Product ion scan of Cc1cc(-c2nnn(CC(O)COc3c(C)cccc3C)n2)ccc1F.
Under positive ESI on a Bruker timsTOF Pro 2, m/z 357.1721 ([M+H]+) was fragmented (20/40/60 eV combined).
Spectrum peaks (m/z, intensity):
strong (>30%): 105.0702 [C8H9+] 133.1017 [C10H13+] 136.0556 161.0965 [C11H13O+] 179.0733 [C8H8FN4+] 235.0999 [C11H12FN4O+] 357.1733 [C19H22FN4O2+]
medium (5-30%): 77.0390 [C6H5+] 122.0530 135.0811 137.0462 151.0671
Collision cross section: 191.5
